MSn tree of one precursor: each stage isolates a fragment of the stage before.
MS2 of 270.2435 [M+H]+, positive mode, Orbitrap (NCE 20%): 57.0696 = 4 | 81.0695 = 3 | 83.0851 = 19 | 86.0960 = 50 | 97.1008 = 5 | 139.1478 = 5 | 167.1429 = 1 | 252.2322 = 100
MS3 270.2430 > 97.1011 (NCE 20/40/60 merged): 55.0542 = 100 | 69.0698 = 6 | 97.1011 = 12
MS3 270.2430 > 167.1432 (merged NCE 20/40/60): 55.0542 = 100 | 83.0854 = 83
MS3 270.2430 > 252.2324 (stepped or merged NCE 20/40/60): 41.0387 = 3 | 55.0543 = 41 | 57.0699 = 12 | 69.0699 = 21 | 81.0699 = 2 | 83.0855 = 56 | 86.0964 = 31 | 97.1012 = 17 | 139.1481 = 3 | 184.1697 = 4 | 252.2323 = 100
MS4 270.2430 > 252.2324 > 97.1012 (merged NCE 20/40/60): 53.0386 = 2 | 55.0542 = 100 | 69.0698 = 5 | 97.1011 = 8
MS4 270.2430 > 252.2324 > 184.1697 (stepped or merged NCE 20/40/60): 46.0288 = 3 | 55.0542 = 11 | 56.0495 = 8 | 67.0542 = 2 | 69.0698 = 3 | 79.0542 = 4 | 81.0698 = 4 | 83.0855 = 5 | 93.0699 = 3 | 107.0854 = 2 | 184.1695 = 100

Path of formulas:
C16H32NO2+ -(C9H19NO2)-> C7H13+
C16H32NO2+ -(C5H13NO)-> C11H19O+
C16H32NO2+ -(H2O)-> C16H30NO+ -(C9H17NO)-> C7H13+
C16H32NO2+ -(H2O)-> C16H30NO+ -(C5H8)-> C11H22NO+
Formula	C16H31NO2
Smiles	CCCCC1CCC(C(=O)NCC(C)(O)CC)CC1
